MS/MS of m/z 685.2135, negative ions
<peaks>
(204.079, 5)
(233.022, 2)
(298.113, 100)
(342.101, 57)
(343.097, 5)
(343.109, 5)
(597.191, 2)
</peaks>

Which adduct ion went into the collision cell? [2M-H]-
Which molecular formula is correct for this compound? C15H21NO6S
Major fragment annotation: 342.101 C15H20NO6S-; 298.113 C14H20NO4S-
Assigned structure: Cc1oc(C)c(S(=O)(=O)N2CCCC3(CCOC3)C2)c1C(=O)O
Which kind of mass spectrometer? Bruker timsTOF Pro 2
Collision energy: stepped 20/40/60 eV
CCS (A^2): 241.6
